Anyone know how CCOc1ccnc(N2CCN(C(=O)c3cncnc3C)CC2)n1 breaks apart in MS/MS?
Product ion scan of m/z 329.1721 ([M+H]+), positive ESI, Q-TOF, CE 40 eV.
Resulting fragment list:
m/z	INTENSITY	label
121.040	1.00	C6H5N2O+
93.045	0.17	C5H5N2+
138.067	0.11	C6H8N3O+
164.083	0.06	C8H10N3O+
179.094	0.05	C8H11N4O+
181.109	0.04	C8H13N4O+
123.056	0.03	C6H7N2O+
207.126	0.03	C10H15N4O+
CCS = 181.3
